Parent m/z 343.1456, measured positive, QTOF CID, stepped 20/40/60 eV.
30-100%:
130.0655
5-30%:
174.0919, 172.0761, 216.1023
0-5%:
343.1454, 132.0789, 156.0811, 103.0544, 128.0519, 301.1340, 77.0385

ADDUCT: [M+H]+
FORMULA: C19H19FN2O3
SMILES: CC(=O)N1CC(CCC(=O)Nc2cc(F)ccc2O)c2ccccc21
